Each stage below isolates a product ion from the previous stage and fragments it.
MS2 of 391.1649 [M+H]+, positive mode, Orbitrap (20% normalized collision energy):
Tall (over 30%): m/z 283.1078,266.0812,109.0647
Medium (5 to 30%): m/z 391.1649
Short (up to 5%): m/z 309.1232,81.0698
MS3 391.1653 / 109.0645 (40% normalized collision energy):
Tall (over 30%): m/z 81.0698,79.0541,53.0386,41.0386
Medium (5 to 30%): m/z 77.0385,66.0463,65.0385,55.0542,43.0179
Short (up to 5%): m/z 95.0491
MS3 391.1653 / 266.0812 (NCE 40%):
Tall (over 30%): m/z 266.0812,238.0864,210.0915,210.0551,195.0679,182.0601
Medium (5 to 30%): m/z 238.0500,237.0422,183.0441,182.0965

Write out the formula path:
C23H23N2O4+, minus C16H14N2O3 gives C7H9O+
C23H23N2O4+, minus C7H11NO gives C16H12NO3+
{"formula": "C23H22N2O4", "smiles": "c1ccc2c(c1)Oc1ccc(C(=O)NC(C)Cc3ccco3)cc1N(CC)C2=O", "name": "10-ETHYL-N-[1-(2-FURYL)-2-PROPANYL]-11-OXO-10,11-DIHYDRODIBENZO[B,F][1,4]OXAZEPINE-8-CARBOXAMIDE"}
